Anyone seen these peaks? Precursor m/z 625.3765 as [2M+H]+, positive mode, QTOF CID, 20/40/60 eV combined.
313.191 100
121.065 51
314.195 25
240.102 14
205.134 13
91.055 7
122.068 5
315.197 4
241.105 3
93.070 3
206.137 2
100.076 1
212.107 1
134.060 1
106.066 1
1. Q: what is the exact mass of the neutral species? 312.1838
2. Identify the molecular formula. C19H24N2O2
3. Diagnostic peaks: 91.055 = benzyl/tropylium
4. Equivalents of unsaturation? 9
5. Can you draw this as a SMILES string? CCN(CC)C(=O)c1cccc(NCc2ccccc2OC)c1
